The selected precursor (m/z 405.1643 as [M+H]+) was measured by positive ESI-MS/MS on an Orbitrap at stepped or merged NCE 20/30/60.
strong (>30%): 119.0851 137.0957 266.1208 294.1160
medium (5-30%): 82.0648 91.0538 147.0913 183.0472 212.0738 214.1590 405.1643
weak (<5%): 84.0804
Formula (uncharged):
C21H25FN2O3S
Identify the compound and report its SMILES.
Cc1cc(C)c(S(=O)(=O)N2CCCC(C(=O)Nc3ccccc3F)C2)c(C)c1
